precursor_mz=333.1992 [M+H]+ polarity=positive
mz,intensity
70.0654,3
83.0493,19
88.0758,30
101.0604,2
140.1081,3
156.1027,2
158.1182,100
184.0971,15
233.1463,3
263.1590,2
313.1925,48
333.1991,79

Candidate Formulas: C9H26F2N8OS (+0.3 ppm), C11H24N8O4 (-0.4 ppm), C16H26F2N2O3 (+2.3 ppm), C20H29O2P (+4.2 ppm), C22H24N2O (+9.2 ppm); 29 CHNOPSFCl formulas within 10 ppm
Formula: C16H26F2N2O3
Smiles: CC1CN(C(=O)NCC2CCC(F)(F)CC2)CC2(CCOC2)O1
Name: N-[(4,4-difluorocyclohexyl)methyl]-7-methyl-2,6-dioxa-9-azaspiro[4.5]decane-9-carboxamide
Instrument: Bruker timsTOF Pro 2
Collision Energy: 20 eV
Ccs: 179.6
